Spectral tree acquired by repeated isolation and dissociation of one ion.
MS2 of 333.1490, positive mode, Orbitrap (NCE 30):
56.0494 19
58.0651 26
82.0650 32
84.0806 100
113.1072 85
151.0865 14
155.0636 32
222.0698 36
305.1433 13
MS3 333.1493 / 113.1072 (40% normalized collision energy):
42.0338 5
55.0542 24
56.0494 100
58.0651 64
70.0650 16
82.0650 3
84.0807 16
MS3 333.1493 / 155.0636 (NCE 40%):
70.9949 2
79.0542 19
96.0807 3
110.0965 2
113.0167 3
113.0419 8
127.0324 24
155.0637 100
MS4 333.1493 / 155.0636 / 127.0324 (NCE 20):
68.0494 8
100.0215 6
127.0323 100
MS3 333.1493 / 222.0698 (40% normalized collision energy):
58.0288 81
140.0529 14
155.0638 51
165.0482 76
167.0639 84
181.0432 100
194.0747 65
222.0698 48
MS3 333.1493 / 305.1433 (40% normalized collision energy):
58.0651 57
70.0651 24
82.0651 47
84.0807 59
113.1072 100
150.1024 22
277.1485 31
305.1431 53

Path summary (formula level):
C15H21N6OS+, minus C8H10N4O gives C7H11N2S+, minus C2H4 gives C5H7N2S+
C15H21N6OS+, minus N2 gives C15H21N4OS+
Precursor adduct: [M+H]+
Candidate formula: C15H20N6OS
Enter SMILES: c12nc(NC(=O)c3cn(C4CCNCC4)nn3)sc1CCCC2
